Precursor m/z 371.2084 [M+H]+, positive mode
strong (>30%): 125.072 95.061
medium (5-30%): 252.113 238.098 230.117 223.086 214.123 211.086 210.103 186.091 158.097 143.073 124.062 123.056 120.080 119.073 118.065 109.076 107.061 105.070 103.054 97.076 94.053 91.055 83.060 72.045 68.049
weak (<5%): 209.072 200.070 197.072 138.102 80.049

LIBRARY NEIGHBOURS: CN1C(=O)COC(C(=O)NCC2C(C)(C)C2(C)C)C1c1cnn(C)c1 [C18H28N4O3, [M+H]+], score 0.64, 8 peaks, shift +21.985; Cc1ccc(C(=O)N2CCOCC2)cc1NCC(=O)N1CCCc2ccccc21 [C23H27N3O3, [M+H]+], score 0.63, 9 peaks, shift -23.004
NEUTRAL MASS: 370.2005
FORMULA: C20H26N4O3
FRAGMENTS: 158.097 C11H12N+, 125.072 C6H9N2O+, 119.073 C8H9N+, 109.076 C6H9N2+, 95.061 C5H7N2+
SMILES: n1cc(C2C(C(=O)Nc3cc(CC)ccc3CC)OCC(=O)N2C)cn1C
INSTRUMENT: Bruker timsTOF Pro 2
COLLISION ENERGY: 60 eV
CCS: 204.2
